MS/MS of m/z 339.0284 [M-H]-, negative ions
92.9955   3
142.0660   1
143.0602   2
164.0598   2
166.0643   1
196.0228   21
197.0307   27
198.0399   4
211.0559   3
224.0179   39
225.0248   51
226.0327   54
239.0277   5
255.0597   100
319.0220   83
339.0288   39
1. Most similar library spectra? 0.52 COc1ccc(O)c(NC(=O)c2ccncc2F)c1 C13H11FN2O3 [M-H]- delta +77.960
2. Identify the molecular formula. C14H13FN2O3S2
3. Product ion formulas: 319.0220 C14H11N2O3S2-; 226.0327 C13H8NOS-; 225.0248 C13H7NOS-; 224.0179 C13H6NOS-; 197.0307 C12H7NS-
4. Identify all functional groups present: amide; sulfonamide; benzene ring; thiophene; aryl fluoride
5. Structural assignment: c1cc(S(=O)(=O)NC)cc2c1CCN2C(=O)c1sccc1F
6. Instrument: Bruker timsTOF Pro 2
7. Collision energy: stepped 20/40/60 eV
8. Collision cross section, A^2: 173.0
